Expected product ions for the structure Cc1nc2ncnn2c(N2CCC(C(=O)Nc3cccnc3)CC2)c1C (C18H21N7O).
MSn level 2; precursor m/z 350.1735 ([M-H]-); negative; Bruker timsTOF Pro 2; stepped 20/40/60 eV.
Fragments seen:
{83.0362 = 25%, 93.0461 = 7%, 162.0790 = 100%, 350.1742 = 51%}
Collision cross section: 191.5
